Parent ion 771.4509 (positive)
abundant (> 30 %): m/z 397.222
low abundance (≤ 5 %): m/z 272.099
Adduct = [2M+Na]+
Formula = C20H30N4O3
Precursor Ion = C40H60N8NaO6+
Fragments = 397.222 C20H30N4NaO3+
Instrument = Bruker timsTOF Pro 2
Collision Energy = 60 eV
Ccs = 286.2
